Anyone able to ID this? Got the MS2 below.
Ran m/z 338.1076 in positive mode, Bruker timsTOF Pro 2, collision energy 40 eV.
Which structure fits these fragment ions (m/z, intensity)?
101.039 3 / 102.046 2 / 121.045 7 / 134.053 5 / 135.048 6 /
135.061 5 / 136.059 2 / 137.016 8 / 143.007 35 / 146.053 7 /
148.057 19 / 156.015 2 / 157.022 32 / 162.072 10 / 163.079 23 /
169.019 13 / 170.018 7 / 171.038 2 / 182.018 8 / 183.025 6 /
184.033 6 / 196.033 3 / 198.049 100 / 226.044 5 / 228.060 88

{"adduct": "[M+H]+", "precursor_ion": "C16H18ClFN3O2+", "fragments": "228.060 C11H12ClFNO+; 198.049 C10H10ClFN+; 163.079 C10H10FN+; 157.022 C8H7ClF+; 143.007 C7H5ClF+", "formula": "C16H17ClFN3O2", "smiles": "Fc1ccc(C2CN(Cc3noc(C4CC4)n3)CCO2)cc1Cl", "name": "2-(3-chloro-4-fluorophenyl)-4-[(5-cyclopropyl-1,2,4-oxadiazol-3-yl)methyl]morpholine"}
